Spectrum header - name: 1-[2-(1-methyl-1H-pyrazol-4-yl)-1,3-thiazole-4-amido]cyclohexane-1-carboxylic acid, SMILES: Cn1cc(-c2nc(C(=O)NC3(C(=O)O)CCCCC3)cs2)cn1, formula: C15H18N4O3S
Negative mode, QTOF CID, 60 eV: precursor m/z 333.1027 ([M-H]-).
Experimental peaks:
79.031 <27> C4H3N2-
81.048 <18>
81.976 <56> C3NS-
91.017 <26>
91.030 <100>
106.041 <54>
125.060 <23> C7H9O2-
135.004 <13> C6H3N2S-
136.011 <18>
149.001 <15>
166.048 <16>
182.063 <26>
